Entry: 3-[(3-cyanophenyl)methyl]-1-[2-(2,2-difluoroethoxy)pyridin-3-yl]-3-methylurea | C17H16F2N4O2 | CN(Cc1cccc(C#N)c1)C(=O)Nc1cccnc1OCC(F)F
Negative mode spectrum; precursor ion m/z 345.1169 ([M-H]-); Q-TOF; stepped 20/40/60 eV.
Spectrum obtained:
[[345.117, 49][C17H15F2N4O2-] [263.094, 100][C15H11N4O-] [248.070, 78] [235.099, 44][C14H11N4-] [160.051, 11][C8H6N3O-] [145.077, 24][C9H9N2-] [135.020, 35][C6H3N2O2-] [102.036, 52]]
Collision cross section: 181.0
